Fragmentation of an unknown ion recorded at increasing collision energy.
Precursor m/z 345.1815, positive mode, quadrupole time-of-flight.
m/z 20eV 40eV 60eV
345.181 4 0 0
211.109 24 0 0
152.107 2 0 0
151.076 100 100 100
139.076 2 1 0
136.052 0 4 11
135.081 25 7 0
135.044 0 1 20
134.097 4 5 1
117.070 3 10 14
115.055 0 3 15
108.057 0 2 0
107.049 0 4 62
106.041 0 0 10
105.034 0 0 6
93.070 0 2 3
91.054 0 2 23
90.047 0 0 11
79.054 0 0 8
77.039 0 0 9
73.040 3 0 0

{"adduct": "[M+H]+", "fragments": "211.109 C10H15N2O3+, 151.076 C9H11O2+, 136.052 C8H8O2+, 135.081 C9H11O+, 135.044 C8H7O2+, 117.070 C9H9+, 115.055 C9H7+, 107.049 C7H7O+", "formula": "C19H24N2O4", "smiles": "C(O)C(C)(NC(=O)NCc1ccc(OC)c(OC)c1)c1ccccc1"}
